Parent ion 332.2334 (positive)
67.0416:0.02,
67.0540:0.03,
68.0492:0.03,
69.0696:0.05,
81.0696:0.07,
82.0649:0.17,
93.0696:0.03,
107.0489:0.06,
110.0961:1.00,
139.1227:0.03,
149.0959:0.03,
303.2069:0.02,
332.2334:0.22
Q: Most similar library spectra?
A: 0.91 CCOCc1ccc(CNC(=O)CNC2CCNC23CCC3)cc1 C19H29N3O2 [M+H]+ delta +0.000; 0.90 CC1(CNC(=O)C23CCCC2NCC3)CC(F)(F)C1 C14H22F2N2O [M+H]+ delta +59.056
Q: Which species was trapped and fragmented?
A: [M+H]+
Q: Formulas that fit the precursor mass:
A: C19H29N3O2 (+0.4 ppm), C12H29N9S (-1.6 ppm), C14H29F4N3O (+4.4 ppm), C17H34NO3P (-4.5 ppm); 7 CHNOPSFCl formulas within 5 ppm
Q: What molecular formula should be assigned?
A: C19H29N3O2
Q: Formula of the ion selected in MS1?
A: C19H30N3O2+
Q: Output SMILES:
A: C(NC1CCNC12CCC2)C(=O)NCc1cccc(OC(C)C)c1
Q: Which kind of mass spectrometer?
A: Orbitrap ID-X, MSn scans merged into one pseudo-MS2
Q: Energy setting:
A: stepped or merged NCE 20/30/40/60
